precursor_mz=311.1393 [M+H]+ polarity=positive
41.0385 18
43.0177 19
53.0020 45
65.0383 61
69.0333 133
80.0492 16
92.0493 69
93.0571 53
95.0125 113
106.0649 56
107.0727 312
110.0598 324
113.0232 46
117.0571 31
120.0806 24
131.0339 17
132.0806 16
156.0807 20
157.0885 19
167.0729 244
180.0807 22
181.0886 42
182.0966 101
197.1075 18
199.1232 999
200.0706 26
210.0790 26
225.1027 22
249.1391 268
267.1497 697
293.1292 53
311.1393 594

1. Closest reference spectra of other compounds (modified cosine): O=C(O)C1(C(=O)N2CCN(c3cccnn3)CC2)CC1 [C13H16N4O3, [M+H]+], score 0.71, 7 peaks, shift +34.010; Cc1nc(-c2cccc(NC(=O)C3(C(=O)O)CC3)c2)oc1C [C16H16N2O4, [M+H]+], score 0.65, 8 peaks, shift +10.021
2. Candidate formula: C18H18N2O3
3. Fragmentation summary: 267.1497 C17H19N2O+, 249.1391 C17H17N2+, 199.1232 C13H15N2+, 182.0966 C13H12N+, 167.0729 C12H9N+, 107.0727 C7H9N+, 95.0125 C5H3O2+, 69.0333 C4H5O+
4. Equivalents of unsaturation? 11
5. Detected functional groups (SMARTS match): carboxylic acid; amide; benzene ring; pyridine
6. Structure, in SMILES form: Cc1ccc(Cc2ccccn2)cc1NC(=O)C1(C(=O)O)CC1
7. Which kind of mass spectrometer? Orbitrap ID-X
8. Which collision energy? merged NCE 20/30/60
